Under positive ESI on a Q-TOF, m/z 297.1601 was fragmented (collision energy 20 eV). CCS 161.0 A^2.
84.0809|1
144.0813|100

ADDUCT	[M+H-NH3]+
FORMULA	C18H23N3O2
FRAGMENTS	144.0813 C10H10N+
SMILES	Cn1cc(CCC(=O)N2CCCCC2C(N)=O)c2ccccc21
